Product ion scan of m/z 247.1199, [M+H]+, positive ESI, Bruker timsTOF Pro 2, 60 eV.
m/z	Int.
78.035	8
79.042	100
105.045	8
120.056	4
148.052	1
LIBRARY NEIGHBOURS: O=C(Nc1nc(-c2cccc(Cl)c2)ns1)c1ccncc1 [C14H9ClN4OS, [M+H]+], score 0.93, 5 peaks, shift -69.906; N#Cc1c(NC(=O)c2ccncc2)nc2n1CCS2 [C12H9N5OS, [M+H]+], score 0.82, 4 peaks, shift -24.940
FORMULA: C12H14N4O2
FRAGMENTS: 120.056 C6H6N3+, 79.042 C5H5N+, 78.035 C5H4N+
SMILES: CC(=O)NC(C)(C)c1noc(-c2ccncc2)n1
NAME: N-{2-[5-(pyridin-4-yl)-1,2,4-oxadiazol-3-yl]propan-2-yl}acetamide
